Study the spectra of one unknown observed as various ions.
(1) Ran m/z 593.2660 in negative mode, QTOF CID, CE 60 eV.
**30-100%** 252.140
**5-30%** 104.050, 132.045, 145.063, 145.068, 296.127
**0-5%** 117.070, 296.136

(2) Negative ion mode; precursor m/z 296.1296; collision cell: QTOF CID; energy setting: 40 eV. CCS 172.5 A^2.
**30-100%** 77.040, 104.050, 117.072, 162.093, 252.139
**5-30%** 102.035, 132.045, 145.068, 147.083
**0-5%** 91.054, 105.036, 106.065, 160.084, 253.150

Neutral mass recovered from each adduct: 297.1366 from 593.2660 as [2M-H]-, 297.1369 from 296.1296 as [M-H]-.
formula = C18H19NO3
fragments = from the [2M-H]- precursor, 296.127 C18H18NO3-, 252.140 C17H18NO-, 132.045 C8H6NO-, 117.070 C9H9-, 104.050 C7H6N-
smiles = c1(C)cccc(CCC(=O)NCc2cccc(C(=O)O)c2)c1
